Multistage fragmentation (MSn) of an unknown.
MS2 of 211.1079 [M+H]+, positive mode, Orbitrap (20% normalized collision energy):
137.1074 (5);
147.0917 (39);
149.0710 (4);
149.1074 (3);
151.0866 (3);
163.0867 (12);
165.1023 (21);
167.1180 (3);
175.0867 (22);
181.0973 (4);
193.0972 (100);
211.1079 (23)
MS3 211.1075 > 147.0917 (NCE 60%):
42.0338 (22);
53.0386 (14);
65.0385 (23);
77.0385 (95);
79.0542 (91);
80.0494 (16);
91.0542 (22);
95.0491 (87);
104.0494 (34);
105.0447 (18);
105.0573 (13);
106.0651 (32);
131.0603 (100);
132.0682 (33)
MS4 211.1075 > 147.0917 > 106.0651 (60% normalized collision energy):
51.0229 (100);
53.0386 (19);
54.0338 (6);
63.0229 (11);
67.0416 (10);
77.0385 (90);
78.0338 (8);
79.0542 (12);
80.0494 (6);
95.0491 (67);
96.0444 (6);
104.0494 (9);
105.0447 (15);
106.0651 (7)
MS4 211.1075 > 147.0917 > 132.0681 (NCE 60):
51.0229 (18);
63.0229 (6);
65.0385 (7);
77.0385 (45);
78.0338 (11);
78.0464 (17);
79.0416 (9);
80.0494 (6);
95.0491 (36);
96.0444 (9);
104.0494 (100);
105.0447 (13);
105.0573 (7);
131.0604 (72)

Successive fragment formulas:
C10H15N2O3+ -(CH4O3)-> C9H11N2+ -(C2H3N)-> C7H8N+
C10H15N2O3+ -(CH4O3)-> C9H11N2+ -(CH3)-> C8H8N2+
Give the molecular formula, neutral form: C10H14N2O3. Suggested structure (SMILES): Cn1cc(C(=O)O)c(C2CCOCC2)n1.
